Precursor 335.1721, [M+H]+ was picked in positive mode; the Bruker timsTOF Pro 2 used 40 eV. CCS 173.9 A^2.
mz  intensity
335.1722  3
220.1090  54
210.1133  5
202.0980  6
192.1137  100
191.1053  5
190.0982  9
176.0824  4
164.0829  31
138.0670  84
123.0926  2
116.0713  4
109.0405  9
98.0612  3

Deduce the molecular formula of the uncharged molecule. C16H22N4O4. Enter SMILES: COc1ccnc(N2CCC(C(=O)N3CCC(C(=O)O)C3)CC2)n1.
